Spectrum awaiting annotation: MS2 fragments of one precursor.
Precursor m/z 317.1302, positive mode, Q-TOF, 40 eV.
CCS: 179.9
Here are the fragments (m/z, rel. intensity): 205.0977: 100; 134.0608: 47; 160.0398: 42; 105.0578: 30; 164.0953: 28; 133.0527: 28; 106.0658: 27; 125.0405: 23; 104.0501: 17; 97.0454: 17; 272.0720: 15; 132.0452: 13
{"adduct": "[M+H]+", "formula": "C17H17FN2O3", "smiles": "CCNC(=O)c1cccc(NC(=O)COc2ccccc2F)c1", "name": "N-ethyl-3-[2-(2-fluorophenoxy)acetamido]benzamide"}
